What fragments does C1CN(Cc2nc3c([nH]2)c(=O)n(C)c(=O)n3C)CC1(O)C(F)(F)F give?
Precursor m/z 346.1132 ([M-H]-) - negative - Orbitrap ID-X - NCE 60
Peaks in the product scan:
{"ms2": [[68.9954,49,"CF3-"],[136.0516,11],[177.0419,44,"C7H5N4O2-"],[178.0497,30,"C7H6N4O2-"],[192.0655,100],[193.0733,61,"C8H9N4O2-"],[220.0844,7,"C9H10N5O2-"],[276.1120,6]]}
